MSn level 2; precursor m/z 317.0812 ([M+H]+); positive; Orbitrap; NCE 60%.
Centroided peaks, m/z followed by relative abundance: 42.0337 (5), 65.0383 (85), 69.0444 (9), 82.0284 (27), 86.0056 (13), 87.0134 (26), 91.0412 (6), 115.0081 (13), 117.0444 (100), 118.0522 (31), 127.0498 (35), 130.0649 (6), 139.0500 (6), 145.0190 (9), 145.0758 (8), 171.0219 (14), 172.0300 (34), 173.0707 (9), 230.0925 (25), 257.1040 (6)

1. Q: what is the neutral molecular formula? C13H12N6O2S
2. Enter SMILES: Cn1c(Sc2nnnn2-c2ccccc2)cc(=O)n(C)c1=O
